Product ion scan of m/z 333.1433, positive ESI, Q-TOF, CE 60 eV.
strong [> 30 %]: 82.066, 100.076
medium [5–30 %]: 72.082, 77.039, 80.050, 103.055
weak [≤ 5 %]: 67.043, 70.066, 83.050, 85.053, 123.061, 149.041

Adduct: [M+H]+
Neutral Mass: 332.1348
Precursor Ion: C15H20F3N2O3+
Fragments: 103.055 C8H7+; 100.076 C5H10NO+; 82.066 C5H8N+
Formula: C15H19F3N2O3
Rdbe: 6
Groups: amide; secondary amine; benzene ring; morpholine; trifluoromethyl
Smiles: FC(F)(F)Oc1ccccc1CCNC(=O)C1NCCOC1C
